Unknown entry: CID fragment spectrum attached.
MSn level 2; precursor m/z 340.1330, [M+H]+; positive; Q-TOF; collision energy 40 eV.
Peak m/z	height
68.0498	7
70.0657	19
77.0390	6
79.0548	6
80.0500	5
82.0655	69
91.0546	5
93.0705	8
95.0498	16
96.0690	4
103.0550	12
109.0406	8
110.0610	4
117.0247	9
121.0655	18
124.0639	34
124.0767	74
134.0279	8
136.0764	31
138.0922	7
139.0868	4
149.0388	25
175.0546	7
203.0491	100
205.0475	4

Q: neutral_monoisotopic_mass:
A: 339.1253
Q: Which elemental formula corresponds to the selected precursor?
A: C15H22N3O4S+
Q: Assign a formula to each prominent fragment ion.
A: 136.0764 C8H10NO+; 124.0767 C7H10NO+; 124.0639 C6H8N2O+; 121.0655 C8H9O+; 103.0550 C8H7+; 95.0498 C6H7O+; 82.0655 C5H8N+; 70.0657 C4H8N+
Q: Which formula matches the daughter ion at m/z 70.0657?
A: C4H8N+
Q: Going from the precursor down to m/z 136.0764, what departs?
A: C7H12N2O3S
Q: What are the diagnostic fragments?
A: 70.0657 = pyrrolinium (proline/pyrrolidine immonium)
Q: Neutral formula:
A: C15H21N3O4S
Q: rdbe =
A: 7
Q: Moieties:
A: sulfonamide, pyrrolidine, furan
Q: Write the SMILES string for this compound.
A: Cc1noc(C)c1C(C)NS(=O)(=O)N1CCCC1c1ccco1
